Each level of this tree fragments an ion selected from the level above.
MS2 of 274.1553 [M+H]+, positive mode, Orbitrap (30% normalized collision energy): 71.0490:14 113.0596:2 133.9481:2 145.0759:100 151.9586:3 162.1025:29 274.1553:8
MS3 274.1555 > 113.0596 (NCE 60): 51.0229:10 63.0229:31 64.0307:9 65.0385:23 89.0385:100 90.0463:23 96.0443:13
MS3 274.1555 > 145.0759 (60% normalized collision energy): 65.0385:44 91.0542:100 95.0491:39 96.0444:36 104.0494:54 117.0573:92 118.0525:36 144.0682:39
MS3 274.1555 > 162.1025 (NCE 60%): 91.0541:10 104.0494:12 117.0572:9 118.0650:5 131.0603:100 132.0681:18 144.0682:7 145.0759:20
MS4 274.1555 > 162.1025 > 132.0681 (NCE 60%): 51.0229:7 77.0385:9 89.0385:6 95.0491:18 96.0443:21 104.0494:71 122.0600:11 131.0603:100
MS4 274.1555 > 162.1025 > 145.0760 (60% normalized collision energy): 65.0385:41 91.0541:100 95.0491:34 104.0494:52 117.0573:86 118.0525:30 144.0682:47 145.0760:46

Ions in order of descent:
C15H20N3O2+ -(C9H11N3)-> C6H9O2+
C15H20N3O2+ -(C6H11NO2)-> C9H9N2+
C15H20N3O2+ -(C6H8O2)-> C9H12N3+ -(CH4N)-> C8H8N2+
C15H20N3O2+ -(C6H8O2)-> C9H12N3+ -(H3N)-> C9H9N2+
1. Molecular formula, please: C15H19N3O2
2. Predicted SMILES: O=C(CC1CCCO1)NCCc1c[nH]c2ncccc12
